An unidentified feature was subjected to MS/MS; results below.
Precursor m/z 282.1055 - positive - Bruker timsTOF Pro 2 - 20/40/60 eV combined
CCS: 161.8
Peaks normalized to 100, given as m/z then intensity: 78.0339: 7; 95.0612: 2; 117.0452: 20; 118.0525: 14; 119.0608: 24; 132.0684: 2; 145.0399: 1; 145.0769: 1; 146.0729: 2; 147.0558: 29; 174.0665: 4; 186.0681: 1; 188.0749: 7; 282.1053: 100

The [M+H]+ assignment implies a neutral mass of 282.1055 - 1.0073 = 281.0982 Da.
Formula: C13H13F2N3O2, +2.3 ppm, RDBE 8 (one of 22 candidates at 10 ppm).
Working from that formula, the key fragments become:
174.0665 C9H8N3O+, loss of C4H6F2O
147.0558 C8H7N2O+, loss of C5H7F2NO
119.0608 C7H7N2+, loss of C6H7F2NO2
118.0525 C7H6N2+, loss of C6H8F2NO2
117.0452 C7H5N2+, loss of C6H9F2NO2
Suggested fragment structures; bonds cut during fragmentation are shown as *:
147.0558 *C(=O)c1ccc2nccn2c1
119.0608 *c1ccc2nccn2c1
118.0525 *c1ccc2nccn2c1
117.0452 *c1ccc2nccn2c1
What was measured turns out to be O=C(c1ccc2nccn2c1)N1CCOC(C(F)F)C1, i.e. C13H13F2N3O2.
